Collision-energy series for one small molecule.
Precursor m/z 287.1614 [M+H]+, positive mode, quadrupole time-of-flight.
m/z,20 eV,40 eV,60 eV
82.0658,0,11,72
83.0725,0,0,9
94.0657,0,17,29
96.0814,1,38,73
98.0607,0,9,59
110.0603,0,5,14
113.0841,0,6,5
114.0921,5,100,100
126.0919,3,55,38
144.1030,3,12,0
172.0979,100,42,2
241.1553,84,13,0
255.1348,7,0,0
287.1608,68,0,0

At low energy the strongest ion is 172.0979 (C8H14NO3+), but at high energy 114.0921 (C6H12NO+) outgrows it.
Q: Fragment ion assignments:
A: 241.1553 C12H21N2O3+; 172.0979 C8H14NO3+; 144.1030 C7H14NO2+; 126.0919 C7H12NO+; 114.0921 C6H12NO+; 110.0603 C6H8NO+; 98.0607 C5H8NO+; 96.0814 C6H10N+
Q: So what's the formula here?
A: C13H22N2O5
Q: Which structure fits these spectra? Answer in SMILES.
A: N1(C(=O)CN2CCCC2(COC)C(=O)O)CCOCC1
Q: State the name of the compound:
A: 2-(methoxymethyl)-1-[2-(morpholin-4-yl)-2-oxoethyl]pyrrolidine-2-carboxylic acid
